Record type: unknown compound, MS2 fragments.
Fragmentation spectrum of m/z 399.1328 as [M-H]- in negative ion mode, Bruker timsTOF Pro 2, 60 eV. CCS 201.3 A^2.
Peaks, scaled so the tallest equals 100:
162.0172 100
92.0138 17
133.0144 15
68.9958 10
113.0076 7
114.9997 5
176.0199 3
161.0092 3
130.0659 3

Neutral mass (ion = [M-H]-): 399.1328 + 1.0073 = 400.1401 Da.
Formula: C22H19F3N2O2, +0.5 ppm, RDBE 13 (one of 152 candidates at 10 ppm).
My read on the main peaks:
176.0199 C6H3F3N2O-, loss of C16H15O
162.0172 C6H3F3NO-, loss of C16H15NO
133.0144 C5H2F3N-, loss of C17H16NO2
113.0076 C5HF2N-, loss of C17H17FNO2
92.0138 C5H2NO-, loss of C17H16F3NO
68.9958 CF3-, loss of C21H18N2O2
The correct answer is N-[(3,4-dimethylphenyl)(phenyl)methyl]-2-oxo-6-(trifluoromethyl)-1,2-dihydropyridine-3-carboxamide, C22H19F3N2O2, SMILES Cc1ccc(C(NC(=O)c2ccc(C(F)(F)F)[nH]c2=O)c2ccccc2)cc1C.
